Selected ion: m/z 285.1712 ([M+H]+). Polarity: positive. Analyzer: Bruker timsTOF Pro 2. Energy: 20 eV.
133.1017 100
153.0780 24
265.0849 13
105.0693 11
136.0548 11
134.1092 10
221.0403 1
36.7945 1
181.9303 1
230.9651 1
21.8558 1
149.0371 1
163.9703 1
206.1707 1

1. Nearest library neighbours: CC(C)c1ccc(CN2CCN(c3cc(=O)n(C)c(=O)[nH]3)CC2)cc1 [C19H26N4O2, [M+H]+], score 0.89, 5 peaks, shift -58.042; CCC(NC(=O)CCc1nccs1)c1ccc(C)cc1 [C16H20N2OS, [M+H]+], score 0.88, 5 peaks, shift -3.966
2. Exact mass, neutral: 284.1637
3. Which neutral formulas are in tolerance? C16H20N4O (+0.7 ppm), C15H24O5 (+5.5 ppm), C9H17FN10 (+6.2 ppm), C10H25ClN4O3 (+8.5 ppm), C11H26FN2O3P (-9.1 ppm); 17 CHNOPSFCl formulas within 10 ppm
4. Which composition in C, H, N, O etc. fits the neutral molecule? C16H20N4O
5. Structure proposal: Cc1cccc(C)c1C(C)NCC(=O)Nc1cccnn1
